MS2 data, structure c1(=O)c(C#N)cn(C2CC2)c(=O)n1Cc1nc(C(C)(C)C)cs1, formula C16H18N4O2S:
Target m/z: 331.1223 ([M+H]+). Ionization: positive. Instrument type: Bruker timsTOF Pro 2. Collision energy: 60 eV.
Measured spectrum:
#1 77.039 [19]
#2 79.055 [19]
#3 85.011 [5]
#4 91.055 [11]
#5 93.070 [17]
#6 97.011 [6]
#7 99.027 [100]
#8 108.081 [5]
#9 113.042 [67]
#10 127.059 [7]
#11 139.046 [27] [C7H9NS+]
#12 154.069 [22] [C8H12NS+]
